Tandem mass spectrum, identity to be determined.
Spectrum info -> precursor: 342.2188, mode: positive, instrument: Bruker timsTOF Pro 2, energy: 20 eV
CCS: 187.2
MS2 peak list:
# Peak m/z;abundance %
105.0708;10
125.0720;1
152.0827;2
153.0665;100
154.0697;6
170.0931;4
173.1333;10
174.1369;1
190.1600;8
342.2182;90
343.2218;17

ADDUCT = [M+H]+
FORMULA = C20H27N3O2
SMILES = Cc1cccc(C2(CNC(=O)CCCc3nc(C)no3)CCCC2)c1
